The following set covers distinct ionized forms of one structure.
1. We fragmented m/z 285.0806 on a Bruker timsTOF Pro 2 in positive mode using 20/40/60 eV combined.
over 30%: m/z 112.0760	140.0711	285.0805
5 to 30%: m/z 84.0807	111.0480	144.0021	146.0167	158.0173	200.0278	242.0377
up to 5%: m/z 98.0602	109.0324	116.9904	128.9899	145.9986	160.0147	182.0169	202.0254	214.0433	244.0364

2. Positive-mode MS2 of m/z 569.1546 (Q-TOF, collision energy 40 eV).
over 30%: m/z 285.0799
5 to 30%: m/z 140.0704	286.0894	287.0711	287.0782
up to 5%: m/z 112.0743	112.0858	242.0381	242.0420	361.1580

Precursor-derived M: 284.0733 from 285.0806 as [M+H]+; 284.0737 from 569.1546 as [2M+H]+.
Q: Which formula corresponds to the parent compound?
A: C13H14ClFN2O2
Q: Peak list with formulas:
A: from the [M+H]+ precursor, 242.0377 C11H10ClFNO2+, 200.0278 C9H8ClFNO+, 140.0711 C7H10NO2+, 112.0760 C6H10NO+, 84.0807 C5H10N+
Q: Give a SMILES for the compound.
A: CN1CC(C(=O)Nc2ccc(F)c(Cl)c2)CCC1=O
